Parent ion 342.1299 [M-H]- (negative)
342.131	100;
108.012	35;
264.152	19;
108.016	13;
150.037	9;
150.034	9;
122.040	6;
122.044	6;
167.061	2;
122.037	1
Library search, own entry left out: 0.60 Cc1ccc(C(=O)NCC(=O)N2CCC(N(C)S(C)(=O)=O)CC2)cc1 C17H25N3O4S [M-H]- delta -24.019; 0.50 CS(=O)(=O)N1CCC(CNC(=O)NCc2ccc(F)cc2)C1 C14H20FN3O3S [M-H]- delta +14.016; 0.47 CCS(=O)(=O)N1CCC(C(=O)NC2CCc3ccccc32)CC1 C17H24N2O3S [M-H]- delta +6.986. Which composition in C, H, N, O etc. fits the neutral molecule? C15H22FN3O3S. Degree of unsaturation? 6. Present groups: sulfonamide, urea, benzene ring, piperidine, aryl fluoride. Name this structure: N-[(4-fluorophenyl)methyl]-4-(N-methylmethanesulfonamido)piperidine-1-carboxamide. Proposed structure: CN(C1CCN(C(=O)NCc2ccc(F)cc2)CC1)S(C)(=O)=O. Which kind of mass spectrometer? Bruker timsTOF Pro 2. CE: stepped 20/40/60 eV. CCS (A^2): 182.4.
